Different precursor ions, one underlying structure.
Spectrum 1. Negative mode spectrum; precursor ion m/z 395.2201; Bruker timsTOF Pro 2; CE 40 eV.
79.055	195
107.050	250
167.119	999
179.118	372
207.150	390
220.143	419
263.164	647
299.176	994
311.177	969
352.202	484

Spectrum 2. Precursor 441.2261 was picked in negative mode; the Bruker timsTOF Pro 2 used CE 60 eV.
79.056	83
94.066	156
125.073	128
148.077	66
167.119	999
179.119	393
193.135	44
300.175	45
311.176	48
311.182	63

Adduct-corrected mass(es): 396.2274 from 395.2201 as [M-H]-; 396.2279 from 441.2261 as [M+HCOO]-.
Formula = C21H28N6O2
Fragments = from the [M+HCOO]- precursor, 179.119 C10H15N2O-, 167.119 C9H15N2O-, 125.073 C6H9N2O-, 94.066 C6H8N-, 79.056 C6H7-
Smiles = O=C(NC1CCN(C(=O)CCc2ccccc2)CC1)C1CCc2nnnn2CC1
